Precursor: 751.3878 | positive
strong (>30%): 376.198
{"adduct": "[2M+H]+", "neutral_mass": "375.1907", "formula": "C18H25N5O4", "precursor_ion": "C36H51N10O8+", "instrument": "Bruker timsTOF Pro 2", "collision_energy": "40 eV", "ccs": "254.4"}
